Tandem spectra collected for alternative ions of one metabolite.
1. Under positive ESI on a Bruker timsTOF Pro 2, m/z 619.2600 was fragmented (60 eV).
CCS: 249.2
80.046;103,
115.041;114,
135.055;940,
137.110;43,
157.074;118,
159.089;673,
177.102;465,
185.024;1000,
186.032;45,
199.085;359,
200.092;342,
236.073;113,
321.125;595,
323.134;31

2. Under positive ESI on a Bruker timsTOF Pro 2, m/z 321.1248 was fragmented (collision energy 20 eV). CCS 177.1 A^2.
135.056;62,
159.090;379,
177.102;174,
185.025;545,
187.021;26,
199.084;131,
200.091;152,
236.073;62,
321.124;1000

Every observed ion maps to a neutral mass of 298.1354 from 619.2600 as [2M+Na]+, 298.1356 from 321.1248 as [M+Na]+.
Q: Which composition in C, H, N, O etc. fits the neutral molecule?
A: C14H22N2O3S
Q: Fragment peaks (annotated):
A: from the [2M+Na]+ precursor, 185.024 C6H10NaO3S+, 177.102 C10H13N2O+, 159.089 C8H12N2Na+, 157.074 C8H10N2Na+, 135.055 C7H7N2O+
Q: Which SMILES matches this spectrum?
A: CC(C)CS(=O)(=O)CC(=O)n1ccccc1=NC(C)C
Q: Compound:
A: 2-(2-methylpropanesulfonyl)-1-{2-[(propan-2-yl)imino]-1,2-dihydropyridin-1-yl}ethan-1-one
